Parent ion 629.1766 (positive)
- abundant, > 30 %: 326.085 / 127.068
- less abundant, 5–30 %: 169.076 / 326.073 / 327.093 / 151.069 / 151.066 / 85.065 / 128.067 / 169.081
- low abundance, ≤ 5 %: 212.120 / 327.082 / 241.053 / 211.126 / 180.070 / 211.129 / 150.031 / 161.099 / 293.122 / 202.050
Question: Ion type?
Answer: [2M+Na]+
Question: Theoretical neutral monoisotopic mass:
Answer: 303.0929
Question: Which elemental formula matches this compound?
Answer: C16H17NO3S
Question: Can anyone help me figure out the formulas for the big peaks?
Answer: 150.031 C9H5NNa+
Question: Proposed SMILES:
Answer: CCC(NC(=O)c1ccc2c(c1)OCCO2)c1cccs1
Question: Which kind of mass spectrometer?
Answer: Bruker timsTOF Pro 2
Question: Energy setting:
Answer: 60 eV
Question: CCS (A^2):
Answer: 247.5
